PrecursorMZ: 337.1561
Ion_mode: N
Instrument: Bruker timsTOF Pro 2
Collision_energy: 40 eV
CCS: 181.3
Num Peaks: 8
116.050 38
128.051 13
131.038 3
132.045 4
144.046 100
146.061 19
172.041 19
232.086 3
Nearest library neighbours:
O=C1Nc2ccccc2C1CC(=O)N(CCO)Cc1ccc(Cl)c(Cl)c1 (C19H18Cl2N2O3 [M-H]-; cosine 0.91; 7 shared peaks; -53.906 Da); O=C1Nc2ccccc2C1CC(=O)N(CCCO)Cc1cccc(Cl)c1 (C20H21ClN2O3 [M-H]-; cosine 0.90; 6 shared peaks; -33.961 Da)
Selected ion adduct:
[M-H]-
Elemental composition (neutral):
C20H22N2O3
Determine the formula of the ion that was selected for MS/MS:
C20H21N2O3-
Any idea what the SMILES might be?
Cc1ccc(CN(CCO)C(=O)CC2C(=O)Nc3ccccc32)cc1
